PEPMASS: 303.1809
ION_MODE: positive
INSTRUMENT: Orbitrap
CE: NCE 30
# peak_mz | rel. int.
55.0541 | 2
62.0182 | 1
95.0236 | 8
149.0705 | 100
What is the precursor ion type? [M+H]+. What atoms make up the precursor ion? C16H23N4O2+. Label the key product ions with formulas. 149.0705 C8H9N2O+, 95.0236 C4H3N2O+. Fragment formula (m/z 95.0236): C4H3N2O+. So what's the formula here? C16H22N4O2. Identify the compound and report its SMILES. CN1CC2C(CCCN2C(=O)c2cnn(C3CCC3)c2)C1=O.
